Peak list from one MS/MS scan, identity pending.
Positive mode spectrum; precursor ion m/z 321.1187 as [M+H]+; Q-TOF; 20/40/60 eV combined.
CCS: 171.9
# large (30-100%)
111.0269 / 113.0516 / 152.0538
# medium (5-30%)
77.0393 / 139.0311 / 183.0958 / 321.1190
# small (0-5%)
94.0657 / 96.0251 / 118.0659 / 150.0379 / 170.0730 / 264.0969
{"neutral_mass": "320.1107", "formula": "C15H17FN4OS", "groups": "urea, pyridine, thiazole, aryl fluoride", "smiles": "Cc1nc2c(s1)C(N(C)C(=O)Nc1ccncc1F)CCC2", "name": "1-(3-fluoropyridin-4-yl)-3-methyl-3-(2-methyl-4,5,6,7-tetrahydro-1,3-benzothiazol-7-yl)urea"}
